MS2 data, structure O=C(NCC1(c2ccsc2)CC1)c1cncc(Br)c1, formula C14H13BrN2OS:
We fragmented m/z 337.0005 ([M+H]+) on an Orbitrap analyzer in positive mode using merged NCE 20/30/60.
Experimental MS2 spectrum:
over 30%: 109.0104 [C6H5S+],137.0418 [C8H9S+],183.9392 [C6H3BrNO+],200.9657 [C6H6BrN2O+],337.0001 [C14H14BrN2OS+]
5 to 30%: 58.9948,97.0104 [C5H5S+],103.0540,155.9440 [C5H3BrN+],157.9597 [C5H5BrN+],173.9548,185.9549 [C6H5BrNO+]
up to 5%: 79.0413 [C5H5N+],96.0441 [C5H6NO+],135.0261 [C8H7S+]
